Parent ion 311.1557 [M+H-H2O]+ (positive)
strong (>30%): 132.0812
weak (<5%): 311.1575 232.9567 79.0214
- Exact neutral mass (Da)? 328.1587
- Formula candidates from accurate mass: C19H21FN2O2 (+0.9 ppm), C14H24F4N2S (-2.0 ppm), C13H27Cl2FN4 (-2.1 ppm), C14H22ClFN6 (+3.5 ppm); 22 CHNOPSFCl formulas within 5 ppm
- Molecular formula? C19H21FN2O2
- Sum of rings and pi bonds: 10
- Proposed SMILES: CC(Cc1ccccc1F)NC(=O)NC1Cc2ccccc2C1O
- Which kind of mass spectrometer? Orbitrap ID-X
- Collision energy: NCE 20
